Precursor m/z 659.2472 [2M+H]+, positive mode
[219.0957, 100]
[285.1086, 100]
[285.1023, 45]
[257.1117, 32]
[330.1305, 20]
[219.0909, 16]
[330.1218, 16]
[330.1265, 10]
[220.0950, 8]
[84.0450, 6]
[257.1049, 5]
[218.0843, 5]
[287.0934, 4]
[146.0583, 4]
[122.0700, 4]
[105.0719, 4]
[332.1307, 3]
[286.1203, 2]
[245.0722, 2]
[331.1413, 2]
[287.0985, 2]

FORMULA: C17H19N3O2S
SMILES: c1(C)nc(NC(=O)C2CCC(=O)N2)sc1Cc1ccc(C)cc1
INSTRUMENT: Bruker timsTOF Pro 2
COLLISION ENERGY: 60 eV
CCS: 246.7
